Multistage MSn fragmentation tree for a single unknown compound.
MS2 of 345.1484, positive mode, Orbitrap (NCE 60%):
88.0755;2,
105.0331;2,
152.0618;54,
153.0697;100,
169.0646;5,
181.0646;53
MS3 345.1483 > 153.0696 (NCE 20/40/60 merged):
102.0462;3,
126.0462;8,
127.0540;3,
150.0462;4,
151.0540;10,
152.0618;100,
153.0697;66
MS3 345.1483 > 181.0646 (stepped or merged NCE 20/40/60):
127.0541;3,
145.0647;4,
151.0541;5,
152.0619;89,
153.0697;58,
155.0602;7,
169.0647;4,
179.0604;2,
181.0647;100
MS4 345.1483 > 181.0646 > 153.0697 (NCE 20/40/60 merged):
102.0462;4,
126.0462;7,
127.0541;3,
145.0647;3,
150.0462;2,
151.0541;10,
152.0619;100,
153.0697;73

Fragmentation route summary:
C23H21O3+ -(C11H12O3)-> C12H9+
C23H21O3+ -(C10H12O2)-> C13H9O+ -(CO)-> C12H9+
{"adduct": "[M+H]+", "formula": "C23H20O3", "smiles": "CCc1ccc(C(=O)COC(=O)c2ccccc2-c2ccccc2)cc1"}
